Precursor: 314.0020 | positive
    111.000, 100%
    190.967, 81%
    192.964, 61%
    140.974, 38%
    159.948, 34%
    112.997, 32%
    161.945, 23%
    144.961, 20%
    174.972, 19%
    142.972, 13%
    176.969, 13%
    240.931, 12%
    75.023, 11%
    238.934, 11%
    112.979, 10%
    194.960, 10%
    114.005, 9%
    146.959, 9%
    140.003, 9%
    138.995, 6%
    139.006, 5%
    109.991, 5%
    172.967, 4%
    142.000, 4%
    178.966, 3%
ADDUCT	[M+H]+
FORMULA	C10H13Cl2NO4S
SMILES	COc1c(S(=O)(=O)NCCCO)ccc(Cl)c1Cl
NAME	3,4-dichloro-N-(3-hydroxypropyl)-2-methoxybenzene-1-sulfonamide
INSTRUMENT	Bruker timsTOF Pro 2
COLLISION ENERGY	40 eV
CCS	161.1
